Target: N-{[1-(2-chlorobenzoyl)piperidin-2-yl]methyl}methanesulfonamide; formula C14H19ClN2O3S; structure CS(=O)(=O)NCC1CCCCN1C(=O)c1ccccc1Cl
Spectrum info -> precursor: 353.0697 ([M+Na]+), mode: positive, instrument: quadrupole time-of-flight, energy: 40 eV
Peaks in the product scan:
major [over 30%]: 236.0849 [C13H15ClNO+]
moderate [5 to 30%]: 84.0813 [C5H10N+] 119.0590 127.0522 140.9953 157.0647 [C11H9O+] 237.0813 353.0663 [C14H19ClN2NaO3S+]
minor [up to 5%]: 79.0216 82.0521 129.0707 138.9910 139.0061 141.9910 169.0528 [C8H10ClN2+] 237.0958 260.0854
CCS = 174.5
